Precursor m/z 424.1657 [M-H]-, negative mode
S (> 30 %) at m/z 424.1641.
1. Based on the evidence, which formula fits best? C21H24ClN7O
2. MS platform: Orbitrap ID-X
3. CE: NCE 20
